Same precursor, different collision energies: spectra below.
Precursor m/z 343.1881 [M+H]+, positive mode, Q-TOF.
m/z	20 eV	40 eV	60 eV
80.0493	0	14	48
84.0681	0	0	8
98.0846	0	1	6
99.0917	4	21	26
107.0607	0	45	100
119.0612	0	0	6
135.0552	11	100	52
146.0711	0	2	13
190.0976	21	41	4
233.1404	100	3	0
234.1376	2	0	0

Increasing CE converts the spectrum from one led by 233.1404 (C12H17N4O+) to one led by 107.0607 (C6H7N2+).
Major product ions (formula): 233.1404 C12H17N4O+; 190.0976 C10H12N3O+; 146.0711 C8H8N3+; 135.0552 C7H7N2O+; 107.0607 C6H7N2+; 99.0917 C5H11N2+; 80.0493 C5H6N+. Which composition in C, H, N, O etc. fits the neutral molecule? C17H22N6O2. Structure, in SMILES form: CN1CCN(C(=O)c2c[nH]nc2C2CC2)CC1c1nc(C2CC2)no1.
